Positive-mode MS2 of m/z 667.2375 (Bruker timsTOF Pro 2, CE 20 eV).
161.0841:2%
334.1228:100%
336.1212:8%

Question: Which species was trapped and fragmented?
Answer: [2M+H]+
Question: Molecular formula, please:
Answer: C16H19N3O3S
Question: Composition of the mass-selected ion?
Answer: C32H39N6O6S2+
